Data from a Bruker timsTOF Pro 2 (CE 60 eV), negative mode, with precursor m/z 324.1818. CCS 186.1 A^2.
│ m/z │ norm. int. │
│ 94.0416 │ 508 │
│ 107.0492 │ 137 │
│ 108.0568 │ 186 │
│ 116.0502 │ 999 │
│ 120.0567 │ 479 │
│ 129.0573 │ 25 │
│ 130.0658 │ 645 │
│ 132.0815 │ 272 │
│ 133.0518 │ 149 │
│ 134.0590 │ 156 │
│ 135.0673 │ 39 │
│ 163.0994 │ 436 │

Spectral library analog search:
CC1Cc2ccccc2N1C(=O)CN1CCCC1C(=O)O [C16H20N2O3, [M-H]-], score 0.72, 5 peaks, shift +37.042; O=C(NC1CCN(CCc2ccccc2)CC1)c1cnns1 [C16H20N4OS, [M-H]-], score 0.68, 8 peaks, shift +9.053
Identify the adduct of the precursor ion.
[M-H]-
Monoisotopic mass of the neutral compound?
325.1903
Molecular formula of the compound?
C18H23N5O
Annotated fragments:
130.0658 C9H8N-, 116.0502 C8H6N-, 94.0416 C4H4N3-
SMILES:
c1cccc2c1CC(C)N2C(=O)CN1CCC(c2nnc[nH]2)CC1
